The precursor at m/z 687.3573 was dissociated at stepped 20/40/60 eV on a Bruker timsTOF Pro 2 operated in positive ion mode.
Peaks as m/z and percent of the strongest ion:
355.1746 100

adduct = [2M+Na]+
formula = C17H24N4O3
precursor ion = C34H48N8NaO6+
fragments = 355.1746 C17H24N4NaO3+
rdbe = 8
